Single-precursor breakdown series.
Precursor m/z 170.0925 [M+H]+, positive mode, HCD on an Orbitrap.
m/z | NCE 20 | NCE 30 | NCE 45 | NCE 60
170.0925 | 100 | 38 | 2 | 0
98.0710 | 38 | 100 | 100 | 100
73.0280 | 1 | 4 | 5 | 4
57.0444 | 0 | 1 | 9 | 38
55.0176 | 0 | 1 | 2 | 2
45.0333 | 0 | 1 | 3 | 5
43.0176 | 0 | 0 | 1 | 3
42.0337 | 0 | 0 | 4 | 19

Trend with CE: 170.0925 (C7H12N3O2+) dominant early, 98.0710 (C4H8N3+) dominant late.
Q: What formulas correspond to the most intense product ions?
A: 98.0710 C4H8N3+
Q: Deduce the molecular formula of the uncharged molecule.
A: C7H11N3O2
Q: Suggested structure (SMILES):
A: Cc1nc(C)n(CCC(=O)O)n1
